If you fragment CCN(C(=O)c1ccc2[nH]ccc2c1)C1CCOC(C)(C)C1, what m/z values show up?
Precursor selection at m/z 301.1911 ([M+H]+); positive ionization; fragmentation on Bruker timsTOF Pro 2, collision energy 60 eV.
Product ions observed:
High: 116.0501 [C8H6N+]
Mid: 144.0450 [C9H6NO+] 118.0649 [C8H8N+] 89.0391 91.0547
Low: 84.0817 [C5H10N+]
Ion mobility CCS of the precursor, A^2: 173.6
